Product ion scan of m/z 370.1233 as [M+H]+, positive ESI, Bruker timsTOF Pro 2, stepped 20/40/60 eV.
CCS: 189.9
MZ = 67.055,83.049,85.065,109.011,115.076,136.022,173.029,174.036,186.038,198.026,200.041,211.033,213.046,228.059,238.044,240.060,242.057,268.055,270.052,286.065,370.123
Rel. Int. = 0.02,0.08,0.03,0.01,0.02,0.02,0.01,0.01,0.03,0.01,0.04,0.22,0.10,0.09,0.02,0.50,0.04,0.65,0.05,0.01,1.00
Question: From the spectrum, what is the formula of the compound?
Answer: C19H19N3O3S
Question: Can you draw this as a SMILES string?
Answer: C(=O)(COCC1CCOC1)Nc1ccc(-c2nc3ccccc3s2)cn1
